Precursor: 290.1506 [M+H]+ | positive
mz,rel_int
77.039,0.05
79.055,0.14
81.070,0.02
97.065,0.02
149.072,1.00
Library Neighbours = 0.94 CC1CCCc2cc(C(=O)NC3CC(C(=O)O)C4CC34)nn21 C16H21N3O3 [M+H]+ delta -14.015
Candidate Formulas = C7H21ClFN7O2 (+1.4 ppm), C15H19N3O3 (+2.4 ppm), C13H24NO4P (-3.4 ppm); 19 CHNOPSFCl formulas within 10 ppm
Formula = C15H19N3O3
Fragments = 149.072 C8H9N2O+, 79.055 C6H7+, 77.039 C6H5+
Smiles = C1CCCn2nc(C(=O)NC3CC(C(=O)O)C4CC34)cc21
Instrument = Bruker timsTOF Pro 2
Collision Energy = 40 eV
Ccs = 166.7
